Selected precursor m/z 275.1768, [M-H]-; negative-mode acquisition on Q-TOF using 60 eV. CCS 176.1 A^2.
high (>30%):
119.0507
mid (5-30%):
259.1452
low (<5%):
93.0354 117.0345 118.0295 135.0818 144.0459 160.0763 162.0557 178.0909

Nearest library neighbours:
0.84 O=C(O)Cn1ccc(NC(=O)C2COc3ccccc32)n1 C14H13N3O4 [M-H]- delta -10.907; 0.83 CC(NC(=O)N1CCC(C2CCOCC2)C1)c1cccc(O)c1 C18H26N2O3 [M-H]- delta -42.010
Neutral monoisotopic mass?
276.1838
Formulas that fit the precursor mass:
C16H24N2O2 (+1.1 ppm), C13H25FN2O3 (-3.1 ppm), C14H29O3P (-4.9 ppm), C9H21FN8O (+6.7 ppm); 8 CHNOPSFCl formulas within 10 ppm
Chemical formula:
C16H24N2O2
Annotated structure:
CC(C)c1ccc(O)c(C(=O)NC2CCN(C)CC2)c1
